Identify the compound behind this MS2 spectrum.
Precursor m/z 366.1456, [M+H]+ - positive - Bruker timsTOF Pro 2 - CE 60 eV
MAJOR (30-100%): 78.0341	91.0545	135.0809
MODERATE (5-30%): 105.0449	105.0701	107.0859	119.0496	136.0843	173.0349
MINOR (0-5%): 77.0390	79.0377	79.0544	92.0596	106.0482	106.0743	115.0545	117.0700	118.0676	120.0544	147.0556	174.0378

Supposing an [M+H]+ ion, M works out to 366.1456 - 1.0073 = 365.1383 Da.
The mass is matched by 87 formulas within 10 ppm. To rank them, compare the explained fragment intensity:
C17H20FN3O5 -1.0 ppm, 95%
C20H19N3O4 +2.1 ppm, 95%
C13H19N9O2S +0.2 ppm, 92%
C10H17F2N9O4 +3.2 ppm, 92%
Equal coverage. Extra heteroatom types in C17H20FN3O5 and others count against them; C20H19N3O4 stands (+2.1 ppm, RDBE 13).
What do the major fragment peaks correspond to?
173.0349 C9H5N2O2+, loss of C11H15NO2
135.0809 C9H11O+, loss of C11H9N3O3
107.0859 C8H11+, loss of C12H9N3O4
105.0701 C8H9+, loss of C12H11N3O4
91.0545 C7H7+, loss of C13H13N3O4; benzyl/tropylium
79.0544 C6H7+, loss of C14H13N3O4
Fragment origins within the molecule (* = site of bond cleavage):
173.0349 *C(=O)c1cnc2ccccn2c1=O
107.0859 *C(*)c1ccc(C)cc1
105.0701 *C(*)c1ccc(C)cc1
91.0545 *c1ccc(C)cc1
Matched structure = methyl 3-(4-methylphenyl)-3-({4-oxo-4H-pyrido[1,2-a]pyrimidin-3-yl}formamido)propanoate, C20H19N3O4, COC(=O)CC(NC(=O)c1cnc2ccccn2c1=O)c1ccc(C)cc1
